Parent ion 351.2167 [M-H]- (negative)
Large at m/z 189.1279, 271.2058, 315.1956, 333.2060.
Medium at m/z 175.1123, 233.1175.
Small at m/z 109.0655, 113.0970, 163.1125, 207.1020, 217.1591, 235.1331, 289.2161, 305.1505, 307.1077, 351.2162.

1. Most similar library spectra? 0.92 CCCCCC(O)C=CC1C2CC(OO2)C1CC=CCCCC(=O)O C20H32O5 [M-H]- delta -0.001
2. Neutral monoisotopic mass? 352.2250
3. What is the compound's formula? C20H32O5
4. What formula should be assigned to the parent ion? C20H31O5-
5. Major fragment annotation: 333.2060 C20H29O4-; 315.1956 C20H27O3-; 271.2058 C19H27O-; 233.1175 C14H17O3-; 189.1279 C13H17O-
6. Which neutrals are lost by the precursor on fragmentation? H2O (water) to 333.2060, H4O2 (two waters) to 315.1956
7. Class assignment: Fatty Acyls / Eicosanoids
8. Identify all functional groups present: carboxylic acid; ketone; alcohol
9. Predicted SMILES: CCCCCC(O)C=CC1C(O)CC(=O)C1CC=CCCCC(=O)O
10. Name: Prostaglandin E2
11. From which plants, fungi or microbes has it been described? Larix sibirica, Populus candicans, Populus balsamifera, Populus alba and 6 more
12. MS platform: Orbitrap ID-X
13. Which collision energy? NCE 20
